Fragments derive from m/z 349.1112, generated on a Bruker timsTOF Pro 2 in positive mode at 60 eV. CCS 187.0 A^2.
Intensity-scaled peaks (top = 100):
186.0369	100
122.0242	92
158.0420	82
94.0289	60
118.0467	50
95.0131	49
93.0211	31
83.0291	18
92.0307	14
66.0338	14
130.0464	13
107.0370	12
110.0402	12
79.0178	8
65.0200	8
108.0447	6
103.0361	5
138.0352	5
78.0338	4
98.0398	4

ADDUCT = [M+H]+
FORMULA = C16H14F2N4O3
GROUPS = amide, pyridine, furan, pyrazole
SMILES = Cn1nc(-c2ccco2)cc1NC(=O)c1ccc(OCC(F)F)nc1
